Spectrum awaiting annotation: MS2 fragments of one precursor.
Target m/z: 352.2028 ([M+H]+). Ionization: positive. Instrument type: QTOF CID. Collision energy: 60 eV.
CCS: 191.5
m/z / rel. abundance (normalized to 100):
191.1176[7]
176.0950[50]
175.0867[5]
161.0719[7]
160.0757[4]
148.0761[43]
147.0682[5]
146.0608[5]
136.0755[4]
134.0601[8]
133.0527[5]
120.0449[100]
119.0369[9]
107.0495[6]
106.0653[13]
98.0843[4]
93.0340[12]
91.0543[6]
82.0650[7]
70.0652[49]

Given [M+H]+, one obtains M = 352.2028 - 1.0073 = 351.1955 Da.
Mass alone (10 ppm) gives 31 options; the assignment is C21H25N3O2, error +2.4 ppm, RDBE 11.
With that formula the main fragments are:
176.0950 C10H12N2O+, loss of C11H14NO
148.0761 C9H10NO+, loss of C12H16N2O
134.0601 C8H8NO+, loss of C13H18N2O
120.0449 C7H6NO+, loss of C14H20N2O
119.0369 C7H5NO+, loss of C14H21N2O
106.0653 C7H8N+, loss of C14H18N2O2
93.0340 C6H5O+, loss of C15H21N3O
82.0650 C5H8N+, loss of C16H18N2O2
70.0652 C4H8N+, loss of C17H18N2O2
The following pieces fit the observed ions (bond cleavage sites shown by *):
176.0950 *N1CCN(c2ccccc2O)CC1
93.0340 *c1ccccc1O
Assigned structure N1(C(=O)CN2CCN(c3ccccc3O)CC2)CCCc2ccccc21; molecular formula C21H25N3O2.
